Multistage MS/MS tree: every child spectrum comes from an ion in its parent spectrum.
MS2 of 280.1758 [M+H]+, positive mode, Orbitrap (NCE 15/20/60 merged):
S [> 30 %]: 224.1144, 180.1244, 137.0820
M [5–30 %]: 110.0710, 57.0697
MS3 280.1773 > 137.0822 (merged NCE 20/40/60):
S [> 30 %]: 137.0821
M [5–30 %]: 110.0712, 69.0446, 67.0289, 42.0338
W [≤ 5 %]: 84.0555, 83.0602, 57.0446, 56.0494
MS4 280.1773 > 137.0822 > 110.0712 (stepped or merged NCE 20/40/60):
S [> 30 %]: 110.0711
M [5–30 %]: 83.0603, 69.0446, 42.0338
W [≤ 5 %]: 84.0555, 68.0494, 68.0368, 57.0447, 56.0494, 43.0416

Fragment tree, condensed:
C13H22N5O2+ -(C7H13NO2)-> C6H9N4+ -(CHN)-> C5H8N3+
What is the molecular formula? C13H21N5O2
Proposed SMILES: CC(C)(C)OC(=O)N1CCN(c2ncc(N)cn2)CC1
